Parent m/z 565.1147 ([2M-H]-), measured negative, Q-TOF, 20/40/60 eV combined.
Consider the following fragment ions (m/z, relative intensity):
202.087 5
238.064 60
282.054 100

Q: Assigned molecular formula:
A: C13H14ClNO4
Q: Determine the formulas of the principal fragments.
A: 282.054 C13H13ClNO4-; 238.064 C12H13ClNO2-; 202.087 C12H12NO2-
Q: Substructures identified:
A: carboxylic acid; amide; benzene ring; aryl chloride
Q: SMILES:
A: C(C(=O)Nc1ccc(Cl)c(C(=O)O)c1)C1CCOC1
